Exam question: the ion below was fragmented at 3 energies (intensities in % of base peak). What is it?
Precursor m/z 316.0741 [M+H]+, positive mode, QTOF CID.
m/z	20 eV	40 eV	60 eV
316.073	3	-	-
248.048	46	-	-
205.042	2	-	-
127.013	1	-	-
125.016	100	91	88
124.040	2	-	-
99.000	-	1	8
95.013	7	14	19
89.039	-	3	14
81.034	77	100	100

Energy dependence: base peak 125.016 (C7H6Cl+) at low CE -> 81.034 (C5H5O+) at high CE.
Fragments	248.048 C13H11ClNO2+; 125.016 C7H6Cl+; 95.013 C5H3O2+; 89.039 C7H5+; 81.034 C5H5O+
Formula	C17H14ClNO3
Name	N-[(4-chlorophenyl)methyl]-N-[(furan-2-yl)methyl]furan-2-carboxamide
Smiles	c1cc(CN(Cc2ccco2)C(=O)c2ccco2)ccc1Cl
